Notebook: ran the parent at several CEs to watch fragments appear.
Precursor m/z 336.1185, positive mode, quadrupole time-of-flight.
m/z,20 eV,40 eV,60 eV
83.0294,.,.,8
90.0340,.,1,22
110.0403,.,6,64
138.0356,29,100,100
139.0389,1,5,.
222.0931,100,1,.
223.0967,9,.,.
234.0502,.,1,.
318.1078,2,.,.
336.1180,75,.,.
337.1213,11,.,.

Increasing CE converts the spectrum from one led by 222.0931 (C12H13FNO2+) to one led by 138.0356 (C7H5FNO+).
ADDUCT: [M+H]+
FRAGMENTS: 222.0931 C12H13FNO2+; 138.0356 C7H5FNO+; 110.0403 C6H5FN+; 90.0340 C6H4N+
FORMULA: C16H18FN3O2S
SMILES: c1cc(NC(=O)CC(C)C)c(F)cc1C(=O)Nc1nc(C)cs1
